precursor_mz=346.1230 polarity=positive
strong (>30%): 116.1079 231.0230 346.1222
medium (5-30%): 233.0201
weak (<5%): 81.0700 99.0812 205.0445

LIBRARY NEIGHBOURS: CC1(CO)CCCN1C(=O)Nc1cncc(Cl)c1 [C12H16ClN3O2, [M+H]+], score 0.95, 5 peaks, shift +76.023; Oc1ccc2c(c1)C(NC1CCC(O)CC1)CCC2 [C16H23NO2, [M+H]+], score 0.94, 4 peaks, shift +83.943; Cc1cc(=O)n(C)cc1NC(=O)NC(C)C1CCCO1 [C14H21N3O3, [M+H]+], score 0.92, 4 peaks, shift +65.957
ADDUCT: [M+H]+
CANDIDATE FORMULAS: C10H25ClN5O2PS (+0.6 ppm), C17H19N3O3S (+2.9 ppm), C13H19N3O8 (-4.3 ppm), C10H19F3N5O3P (-5.9 ppm), C16H18F3NO4 (-8.9 ppm); 72 CHNOPSFCl formulas within 10 ppm
FORMULA: C17H19N3O3S
FRAGMENTS: 231.0230 C11H7N2O2S+, 205.0445 C10H9N2OS+, 116.1079 C6H14NO+
SMILES: O=C(Nc1ccsc1C(=O)NCC1CCCCO1)c1ccncc1
INSTRUMENT: Bruker timsTOF Pro 2
COLLISION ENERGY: 20 eV
CCS: 194.6
